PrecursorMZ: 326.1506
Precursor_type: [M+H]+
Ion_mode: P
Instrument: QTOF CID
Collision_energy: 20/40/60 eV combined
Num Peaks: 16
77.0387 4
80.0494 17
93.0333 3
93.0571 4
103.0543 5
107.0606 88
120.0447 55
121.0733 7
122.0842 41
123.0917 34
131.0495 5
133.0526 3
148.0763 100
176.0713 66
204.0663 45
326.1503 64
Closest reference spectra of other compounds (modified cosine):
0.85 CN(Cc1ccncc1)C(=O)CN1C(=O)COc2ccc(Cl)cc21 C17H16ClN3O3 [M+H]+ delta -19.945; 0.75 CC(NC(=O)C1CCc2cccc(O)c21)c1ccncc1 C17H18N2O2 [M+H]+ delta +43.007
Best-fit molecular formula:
C18H19N3O3
Which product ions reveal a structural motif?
77.0387 = phenyl
double_bond_equivalents:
11
Exam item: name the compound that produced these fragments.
N-methyl-2-(2-methyl-3-oxo-3,4-dihydro-2H-1,4-benzoxazin-4-yl)-N-[(pyridin-4-yl)methyl]acetamide
Enter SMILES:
CC1Oc2ccccc2N(CC(=O)N(C)Cc2ccncc2)C1=O
